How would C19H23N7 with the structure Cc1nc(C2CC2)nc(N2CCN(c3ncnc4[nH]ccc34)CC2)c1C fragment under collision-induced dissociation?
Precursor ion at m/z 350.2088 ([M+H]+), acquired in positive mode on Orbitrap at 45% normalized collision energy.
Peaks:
ion at 161.0820, 17 C8H9N4+; ion at 164.1181, 5 C9H14N3+; ion at 187.0978, 100 C10H11N4+; ion at 190.1338, 36 C11H16N3+; ion at 350.2093, 4 C19H24N7+
